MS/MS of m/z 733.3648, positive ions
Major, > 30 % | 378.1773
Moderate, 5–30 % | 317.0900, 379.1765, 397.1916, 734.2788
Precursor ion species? [2M+Na]+. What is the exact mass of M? 355.1871. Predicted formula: C18H24F3N3O. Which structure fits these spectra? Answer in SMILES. CC(C)N(C(=O)NC1CCN(c2ccccc2C(F)(F)F)C1)C1CC1. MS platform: Bruker timsTOF Pro 2. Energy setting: 20 eV. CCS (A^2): 256.6.
